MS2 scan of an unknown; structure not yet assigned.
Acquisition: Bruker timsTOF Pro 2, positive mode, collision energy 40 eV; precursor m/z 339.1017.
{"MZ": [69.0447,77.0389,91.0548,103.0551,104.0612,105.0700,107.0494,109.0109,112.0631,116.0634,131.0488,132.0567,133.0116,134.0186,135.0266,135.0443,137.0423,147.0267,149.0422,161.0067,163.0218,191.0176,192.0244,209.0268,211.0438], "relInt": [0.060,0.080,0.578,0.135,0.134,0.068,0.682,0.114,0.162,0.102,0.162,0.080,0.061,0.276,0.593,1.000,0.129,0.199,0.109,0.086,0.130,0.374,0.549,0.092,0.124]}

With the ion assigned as [M+H]+, the free molecule has mass 339.1017 - 1.0073 = 338.0944.
10 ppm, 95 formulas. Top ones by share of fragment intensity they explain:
C16H14N6OS -1.6 ppm, 92%
C15H18N2O5S +2.3 ppm, 100%
C8H16ClFN10S -2.5 ppm, 100%
Fragment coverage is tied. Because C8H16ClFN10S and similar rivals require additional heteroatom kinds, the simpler C15H18N2O5S is chosen (+2.3 ppm; RDBE 8).
Diagnostic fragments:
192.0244 C10H8O2S+, loss of C5H11N2O3
191.0176 C10H7O2S+, loss of C5H12N2O3
135.0266 C8H7S+, loss of C7H12N2O5
134.0186 C8H6S+, loss of C7H13N2O5
131.0488 C9H7O+, loss of C6H12N2O4S
112.0631 C5H8N2O+, loss of C10H11O4S
91.0548 C7H7+, loss of C8H12N2O5S; benzyl/tropylium
Fragment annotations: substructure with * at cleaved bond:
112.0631 *Nc1c(C)noc1C
The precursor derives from 3-[(3,5-dimethyl-1,2-oxazol-4-yl)sulfamoyl]-4-(propan-2-yl)benzoic acid (C15H18N2O5S), SMILES Cc1noc(C)c1NS(=O)(=O)c1cc(C(=O)O)ccc1C(C)C.
